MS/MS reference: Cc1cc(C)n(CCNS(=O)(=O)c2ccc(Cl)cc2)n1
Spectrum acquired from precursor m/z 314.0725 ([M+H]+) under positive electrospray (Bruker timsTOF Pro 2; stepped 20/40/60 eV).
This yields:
       M/Z  Intensity
---------------------
   74.0161       0.03
   75.0237       0.07
   97.0766       0.20
  109.0766       0.14
  111.0001       0.76
  123.0921       0.02
  136.0874       0.02
  137.0950       0.05
  139.0064       0.07
  174.9622       0.21
  218.0044       0.14
  314.0733       1.00
CCS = 167.9
